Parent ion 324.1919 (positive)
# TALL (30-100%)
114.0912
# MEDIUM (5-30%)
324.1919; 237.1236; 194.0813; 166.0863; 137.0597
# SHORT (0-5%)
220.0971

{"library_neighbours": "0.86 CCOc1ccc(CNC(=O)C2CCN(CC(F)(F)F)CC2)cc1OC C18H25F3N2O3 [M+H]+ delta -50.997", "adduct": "[M+H]+", "neutral_mass": "323.1845", "formula": "C16H25N3O4", "fragments": "237.1236 C12H17N2O3+; 137.0597 C8H9O2+; 114.0912 C6H12NO+", "smiles": "COc1cccc(CNCCN2CCOCC2)c1OCC(N)=O", "instrument": "Orbitrap ID-X", "collision_energy": "NCE 30"}
